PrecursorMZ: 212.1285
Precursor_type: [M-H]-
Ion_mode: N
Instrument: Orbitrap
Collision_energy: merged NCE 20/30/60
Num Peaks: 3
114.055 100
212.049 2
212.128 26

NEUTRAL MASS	213.1365
FORMULA	C11H19NO3
SMILES	CC(C)(C)CC(=O)N1CCCC1C(=O)O
NAME	1-(3,3-dimethylbutanoyl)pyrrolidine-2-carboxylic acid
